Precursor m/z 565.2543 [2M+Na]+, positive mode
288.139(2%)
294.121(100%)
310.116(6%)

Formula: C15H17N3O2
Fragments: 294.121 C15H17N3NaO2+
Instrument: Bruker timsTOF Pro 2
Collision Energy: 40 eV
Ccs: 226.2
